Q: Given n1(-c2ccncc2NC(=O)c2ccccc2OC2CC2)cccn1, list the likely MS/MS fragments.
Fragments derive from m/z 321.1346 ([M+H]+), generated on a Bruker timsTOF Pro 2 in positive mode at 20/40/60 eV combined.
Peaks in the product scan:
321.135|100.0 C18H17N4O2+;213.066|5.9 C12H9N2O2+;212.059|5.5 C12H8N2O2+;201.114|22.8;187.062|8.2 C9H7N4O+;161.068|4.0;159.067|7.2 C8H7N4+;133.069|13.9;133.029|23.1 C8H5O2+;115.055|15.5 C9H7+
105.070|11.1 C8H9+;105.034|7.8 C7H5O+;91.055|4.7 C7H7+;77.039|12.3 C6H5+
Ion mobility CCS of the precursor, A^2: 174.8
